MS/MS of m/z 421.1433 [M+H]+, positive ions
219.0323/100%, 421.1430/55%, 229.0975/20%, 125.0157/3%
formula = C23H21ClN4O2
precursor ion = C23H22ClN4O2+
fragments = 229.0975 C13H13N2O2+; 219.0323 C11H8ClN2O+
diagnostic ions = 125.0157 = chlorobenzyl
smiles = O=C(c1cnn(Cc2ccccc2Cl)c1)N1CCC(c2nc3ccccc3o2)CC1
instrument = Bruker timsTOF Pro 2
collision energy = 20 eV
ccs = 200.9
